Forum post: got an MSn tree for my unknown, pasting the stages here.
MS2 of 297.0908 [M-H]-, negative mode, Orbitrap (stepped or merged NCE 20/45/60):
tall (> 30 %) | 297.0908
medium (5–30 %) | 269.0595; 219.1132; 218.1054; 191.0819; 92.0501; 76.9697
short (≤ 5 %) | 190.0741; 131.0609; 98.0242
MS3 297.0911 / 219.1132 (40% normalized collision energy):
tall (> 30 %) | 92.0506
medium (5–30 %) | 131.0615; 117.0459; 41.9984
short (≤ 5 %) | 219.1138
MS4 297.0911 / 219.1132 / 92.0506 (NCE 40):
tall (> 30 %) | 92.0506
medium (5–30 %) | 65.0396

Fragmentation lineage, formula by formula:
C13H17N2O4S-, minus CH2O2S gives C12H15N2O2-, minus C6H9NO2 gives C6H6N-
Question: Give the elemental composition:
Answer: C13H18N2O4S
Question: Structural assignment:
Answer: CS(=O)(=O)Nc1ccc(C(=O)NCC2(O)CCC2)cc1
